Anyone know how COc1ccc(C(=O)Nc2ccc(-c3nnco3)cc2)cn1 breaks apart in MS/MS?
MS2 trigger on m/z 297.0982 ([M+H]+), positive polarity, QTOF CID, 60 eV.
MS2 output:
mz[136.0395] = 100 [C7H6NO2+]
mz[108.0445] = 67 [C6H6NO+]
mz[95.0129] = 66
mz[93.0211] = 34
mz[122.0240] = 33 [C6H4NO2+]
mz[117.0448] = 28 [C7H5N2+]
mz[80.0495] = 21 [C5H6N+]
mz[78.0338] = 11 [C5H4N+]
mz[145.0398] = 11 [C8H5N2O+]
mz[102.0341] = 9 [C7H4N+]
mz[121.0290] = 9 [C7H5O2+]
mz[94.0287] = 7 [C5H4NO+]
mz[81.0337] = 7
mz[90.0335] = 6 [C6H4N+]
mz[68.0497] = 6 [C4H6N+]
mz[79.0183] = 6 [C5H3O+]
mz[93.0333] = 5 [C6H5O+]
mz[120.0444] = 4 [C7H6NO+]
mz[140.0498] = 4
mz[66.0096] = 3
CCS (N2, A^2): 175.1
